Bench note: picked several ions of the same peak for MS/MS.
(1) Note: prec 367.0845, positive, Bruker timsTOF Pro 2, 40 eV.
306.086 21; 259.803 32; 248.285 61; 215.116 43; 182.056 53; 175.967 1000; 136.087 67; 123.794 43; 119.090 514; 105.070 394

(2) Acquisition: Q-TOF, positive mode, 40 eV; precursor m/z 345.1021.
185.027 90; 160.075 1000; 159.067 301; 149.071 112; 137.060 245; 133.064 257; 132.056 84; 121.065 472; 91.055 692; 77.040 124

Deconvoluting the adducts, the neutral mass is 344.0953 from 367.0845 as [M+Na]+, 344.0948 from 345.1021 as [M+H]+.
Formula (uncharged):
C16H16N4O3S
Can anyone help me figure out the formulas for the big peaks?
from the [M+H]+ precursor, 185.027 C8H9O3S+; 159.067 C8H7N4+; 121.065 C8H9O+; 91.055 C7H7+; 77.040 C6H5+
Output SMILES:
COc1ccc(S(=O)(=O)Nc2cccnc2-n2cccn2)cc1C
